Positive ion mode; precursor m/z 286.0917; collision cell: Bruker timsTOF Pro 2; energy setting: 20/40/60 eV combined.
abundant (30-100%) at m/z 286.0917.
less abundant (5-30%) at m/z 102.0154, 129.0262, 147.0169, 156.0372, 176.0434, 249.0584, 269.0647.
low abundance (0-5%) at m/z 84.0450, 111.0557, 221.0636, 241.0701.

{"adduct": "[M+H]+", "candidate_formulas": "C8H11F4N5O2 (-1.6 ppm), C11H10F3N5O (+2.4 ppm), C10H15ClF3N3O (-4.0 ppm), C13H19NO2S2 (-4.6 ppm), C13H11N5O3 (-6.2 ppm); 28 CHNOPSFCl formulas within 10 ppm", "formula": "C11H10F3N5O", "fragments": "269.0647 C11H8F3N4O+, 249.0584 C11H7F2N4O+, 176.0434 C6H5F3N3+", "groups": "pyrimidine, trifluoromethyl", "smiles": "Cc1cc(=O)[nH]c(CNc2nccc(C(F)(F)F)n2)n1"}
